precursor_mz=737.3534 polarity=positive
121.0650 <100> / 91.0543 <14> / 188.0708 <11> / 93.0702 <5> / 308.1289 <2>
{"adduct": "[2M+H]+", "formula": "C21H24N2O4", "groups": "amide; lactam; alcohol; methoxy; benzene ring", "smiles": "COc1ccccc1CN(CCO)C(=O)c1ccc2c(c1)NC(=O)C2(C)C", "instrument": "Bruker timsTOF Pro 2", "collision_energy": "60 eV", "ccs": "259.7"}
